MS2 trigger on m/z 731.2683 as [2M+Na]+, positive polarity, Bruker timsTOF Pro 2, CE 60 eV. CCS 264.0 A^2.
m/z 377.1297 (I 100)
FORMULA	C20H22N2O2S
FRAGMENTS	377.1297 C20H22N2NaO2S+
